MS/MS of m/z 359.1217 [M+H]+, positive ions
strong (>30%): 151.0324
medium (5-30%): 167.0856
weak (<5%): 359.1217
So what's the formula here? C22H18N2OS. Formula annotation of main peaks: 167.0856 C13H11+, 151.0324 C7H7N2S+. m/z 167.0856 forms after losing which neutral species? C9H8N2OS. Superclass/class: Diphenylmethanes. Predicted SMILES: c1ccc2sc(NC(=O)CC(c3ccccc3)c3ccccc3)nc2c1. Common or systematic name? IGS-1.76. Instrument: Orbitrap ID-X. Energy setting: NCE 20.
